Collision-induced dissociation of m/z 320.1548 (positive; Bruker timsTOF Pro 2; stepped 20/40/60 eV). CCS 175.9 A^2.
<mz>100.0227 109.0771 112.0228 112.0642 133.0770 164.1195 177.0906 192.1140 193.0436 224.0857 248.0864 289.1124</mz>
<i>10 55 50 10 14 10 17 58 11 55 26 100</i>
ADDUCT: [M+H]+
CANDIDATE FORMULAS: C10H24F2N3O4P (+0.9 ppm), C15H21N5OS (+2.6 ppm), C17H19F2N3O (-6.6 ppm), C12H17N9O2 (-9.4 ppm); 31 CHNOPSFCl formulas within 10 ppm
FORMULA: C15H21N5OS
FRAGMENTS: 289.1124 C14H17N4OS+; 192.1140 C10H14N3O+; 109.0771 C6H9N2+
SMILES: Cc1csc(CNC2CC(=O)N(C)C2c2cnn(C)c2C)n1
NAME: (4R,5S)-5-(1,5-dimethyl-1H-pyrazol-4-yl)-1-methyl-4-{[(4-methyl-1,3-thiazol-2-yl)methyl]amino}pyrrolidin-2-one
